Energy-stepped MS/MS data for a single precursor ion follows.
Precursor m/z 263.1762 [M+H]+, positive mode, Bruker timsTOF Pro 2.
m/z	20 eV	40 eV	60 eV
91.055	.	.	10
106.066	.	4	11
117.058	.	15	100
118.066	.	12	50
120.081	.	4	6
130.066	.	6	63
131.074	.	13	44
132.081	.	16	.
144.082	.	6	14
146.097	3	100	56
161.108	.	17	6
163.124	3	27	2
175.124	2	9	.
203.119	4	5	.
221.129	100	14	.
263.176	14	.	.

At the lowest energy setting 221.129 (C12H17N2O2+) is the base peak; at the highest, 117.058 (C8H7N+) is.
Determine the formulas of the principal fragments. 221.129 C12H17N2O2+, 163.124 C10H15N2+, 161.108 C10H13N2+, 146.097 C10H12N+, 144.082 C10H10N+, 132.081 C9H10N+, 131.074 C9H9N+, 130.066 C9H8N+
Which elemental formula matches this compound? C15H22N2O2
Give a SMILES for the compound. CC(C)OCC(=O)N1CCC(c2ccccn2)CC1
